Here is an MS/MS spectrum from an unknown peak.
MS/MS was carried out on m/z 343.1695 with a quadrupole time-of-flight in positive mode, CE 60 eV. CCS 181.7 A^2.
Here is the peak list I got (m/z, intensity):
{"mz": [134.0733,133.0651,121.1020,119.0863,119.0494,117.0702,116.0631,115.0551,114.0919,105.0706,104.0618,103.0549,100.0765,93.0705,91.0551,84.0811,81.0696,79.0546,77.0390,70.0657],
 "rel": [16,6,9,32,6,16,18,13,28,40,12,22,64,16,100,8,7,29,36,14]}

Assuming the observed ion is [M+H]+, M is 343.1695 - 1.0073 = 342.1622 Da.
57 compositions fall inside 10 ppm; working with C16H26N2O4S (+2.6 ppm; RDBE 5).
Working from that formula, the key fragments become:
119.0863 C9H11+, loss of C7H16N2O4S
114.0919 C6H12NO+, loss of C10H15NO3S
105.0706 C8H9+, loss of C8H18N2O4S
103.0549 C8H7+, loss of C8H20N2O4S
100.0765 C5H10NO+, loss of C11H17NO3S; methylene-morpholinium
79.0546 C6H7+, loss of C10H20N2O4S
77.0390 C6H5+, loss of C10H22N2O4S; phenyl
Proposed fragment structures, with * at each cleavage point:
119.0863 *c1cc(C)c(*)c(C)c1C
114.0919 *CCN1CCOCC1
100.0765 *CN1CCOCC1
Best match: 4-methoxy-2,3,5-trimethyl-N-[2-(morpholin-4-yl)ethyl]benzene-1-sulfonamide (C16H26N2O4S), SMILES C(CNS(=O)(=O)c1cc(C)c(OC)c(C)c1C)N1CCOCC1
